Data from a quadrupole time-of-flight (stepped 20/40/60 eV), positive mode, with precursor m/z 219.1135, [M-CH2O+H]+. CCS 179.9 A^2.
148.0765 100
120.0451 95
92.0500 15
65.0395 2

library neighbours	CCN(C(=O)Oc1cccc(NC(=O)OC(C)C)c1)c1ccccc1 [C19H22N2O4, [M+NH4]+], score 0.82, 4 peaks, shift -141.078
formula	C13H16N2O3
fragments	148.0765 C9H10NO+, 120.0451 C7H6NO+, 92.0500 C6H6N+
smiles	CC1NC(=O)N(Cc2cccc(O)c2)C(=O)C1C
